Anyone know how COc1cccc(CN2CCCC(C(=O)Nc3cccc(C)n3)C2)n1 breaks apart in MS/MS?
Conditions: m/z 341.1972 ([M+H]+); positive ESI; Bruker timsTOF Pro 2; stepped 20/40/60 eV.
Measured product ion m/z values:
     peak_mz       height
-------------------------
     77.0395            5
     79.0550            3
     92.0502           11
     94.0658            4
    107.0372            4
    109.0768           21
    121.0772            4
    122.0609           46
    135.0557            2
    163.0874            2
    165.1034            2
    175.0874            7
    185.1077            2
    191.1182            3
    203.1184            8
    205.1343            7
    215.1187            2
    233.1293           79
    323.1876            6
    341.1975          100
